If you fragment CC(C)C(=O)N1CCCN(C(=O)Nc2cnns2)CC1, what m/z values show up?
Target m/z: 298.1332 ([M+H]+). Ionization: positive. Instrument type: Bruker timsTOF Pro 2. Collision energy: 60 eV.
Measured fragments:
intense, >30%	127.992
moderate, 5-30%	71.991, 84.081, 85.970, 99.056, 99.092, 101.108, 127.087
